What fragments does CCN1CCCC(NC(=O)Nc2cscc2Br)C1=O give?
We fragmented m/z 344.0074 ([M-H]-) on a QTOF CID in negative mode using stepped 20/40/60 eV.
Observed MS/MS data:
HIGH (30-100%): 175.9171 [C4H3BrNS-] 78.9194 [Br-] 344.0077 [C12H15BrN3O2S-]. MID (5-30%): 167.0825 [C8H11N2O2-].
CCS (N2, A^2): 170.8
